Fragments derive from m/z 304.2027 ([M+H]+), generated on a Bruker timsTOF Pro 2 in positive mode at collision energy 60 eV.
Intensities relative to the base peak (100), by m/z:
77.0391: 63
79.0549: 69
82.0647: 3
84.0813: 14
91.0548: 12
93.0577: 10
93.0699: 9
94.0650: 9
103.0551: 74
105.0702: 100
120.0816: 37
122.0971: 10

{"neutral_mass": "303.1947", "precursor_ion": "C17H26N3O2+", "fragments": "120.0816 C8H10N+; 105.0702 C8H9+; 103.0551 C8H7+; 79.0549 C6H7+; 77.0391 C6H5+", "diagnostic_ions": "91.0548 = benzyl/tropylium, 77.0391 = phenyl", "formula": "C17H25N3O2", "rdbe": "7", "groups": "amide; tertiary amine; benzene ring", "smiles": "CCc1cccc(NC(=O)C(=O)NCC(C2CC2)N(C)C)c1"}
